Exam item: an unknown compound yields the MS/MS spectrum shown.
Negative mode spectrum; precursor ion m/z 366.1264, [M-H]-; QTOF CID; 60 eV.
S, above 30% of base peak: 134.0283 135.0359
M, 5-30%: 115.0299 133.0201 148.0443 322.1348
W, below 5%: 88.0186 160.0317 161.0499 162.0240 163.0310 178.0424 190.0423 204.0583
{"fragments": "322.1348 C19H17FN3O-, 204.0583 C10H7FN3O-, 163.0310 C8H4FN2O-, 135.0359 C7H4FN2-, 134.0283 C7H3FN2-, 133.0201 C7H2FN2-, 115.0299 C7H3N2-", "neutral_losses": "CO2 (carbon dioxide) to 322.1348", "formula": "C20H18FN3O3", "rdbe": "13", "groups": "carboxylic acid; amide; benzene ring; piperidine; imidazole; aryl fluoride", "smiles": "O=C(c1cc(F)cc2[nH]cnc12)N1CCC(C(=O)O)(c2ccccc2)CC1"}
